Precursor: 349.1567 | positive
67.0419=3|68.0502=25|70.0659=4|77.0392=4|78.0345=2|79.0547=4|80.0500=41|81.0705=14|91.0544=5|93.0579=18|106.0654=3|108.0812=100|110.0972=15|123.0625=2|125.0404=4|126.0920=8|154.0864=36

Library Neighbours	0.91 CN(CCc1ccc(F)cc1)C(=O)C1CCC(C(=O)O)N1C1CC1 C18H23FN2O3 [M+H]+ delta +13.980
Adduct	[M+H]+
Formula	C18H21FN2O4
Precursor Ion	C18H22FN2O4+
Diagnostic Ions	91.0544 = benzyl/tropylium, 70.0659 = pyrrolinium (proline/pyrrolidine immonium)
Groups	carboxylic acid; amide; tertiary amine; benzene ring; pyrrolidine; aryl fluoride
Smiles	O=C(O)C1CCC(C(=O)N2CCOc3ccc(F)cc3C2)N1C1CC1
Instrument	Bruker timsTOF Pro 2
Collision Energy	60 eV
Ccs	176.8
